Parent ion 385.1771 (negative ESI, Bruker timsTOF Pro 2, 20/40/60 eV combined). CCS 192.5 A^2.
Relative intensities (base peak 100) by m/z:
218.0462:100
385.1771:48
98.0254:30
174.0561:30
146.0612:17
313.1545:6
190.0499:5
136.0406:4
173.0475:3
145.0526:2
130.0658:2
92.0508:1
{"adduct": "[M-H]-", "neutral_mass": "386.1842", "candidate_formulas": "C21H26N2O5 (+0.5 ppm), C16H29F3N2O3S (-1.9 ppm), C22H22N6O (-2.9 ppm), C17H27F5N2S (+7.4 ppm); 88 CHNOPSFCl formulas within 10 ppm", "formula": "C21H26N2O5", "precursor_ion": "C21H25N2O5-", "fragments": "313.1545 C18H21N2O3-, 218.0462 C11H8NO4-, 174.0561 C10H8NO2-, 146.0612 C9H8NO-, 98.0254 C4H4NO2-", "smiles": "c1(N2C(=O)CCC2=O)cccc(C(=O)OC(C)C(=O)NCC2CCCCC2)c1"}
